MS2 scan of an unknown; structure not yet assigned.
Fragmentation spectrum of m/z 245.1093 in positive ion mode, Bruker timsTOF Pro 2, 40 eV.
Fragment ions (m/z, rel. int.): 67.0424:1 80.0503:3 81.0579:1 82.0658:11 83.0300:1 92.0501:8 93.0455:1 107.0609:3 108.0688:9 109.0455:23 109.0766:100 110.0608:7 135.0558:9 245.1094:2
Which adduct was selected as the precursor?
[M+H]+
Q: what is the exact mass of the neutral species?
244.1012
Formula, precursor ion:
C14H14FN2O+
Q: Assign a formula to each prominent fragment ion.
135.0558 C7H7N2O+; 109.0766 C6H9N2+; 109.0455 C7H6F+
Assignment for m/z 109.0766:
C6H9N2+
The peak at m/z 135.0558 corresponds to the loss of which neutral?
C7H7F
Key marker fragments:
109.0455 = fluorobenzyl
What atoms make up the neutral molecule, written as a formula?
C14H13FN2O
DBE:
9
Can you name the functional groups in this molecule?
amide; benzene ring; pyridine; aryl fluoride
Give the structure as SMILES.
Cc1ccncc1NC(=O)Cc1ccc(F)cc1
